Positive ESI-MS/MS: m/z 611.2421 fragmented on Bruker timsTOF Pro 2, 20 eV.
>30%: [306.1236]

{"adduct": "[2M+H]+", "neutral_mass": "305.1164", "formula": "C18H15N3O2", "precursor_ion": "C36H31N6O4+", "fragments": "306.1236 C18H16N3O2+"}
